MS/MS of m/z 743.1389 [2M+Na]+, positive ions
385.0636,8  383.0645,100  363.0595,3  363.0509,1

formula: C18H14F2N2O2S
instrument: Bruker timsTOF Pro 2
collision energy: 40 eV
ccs: 249.0
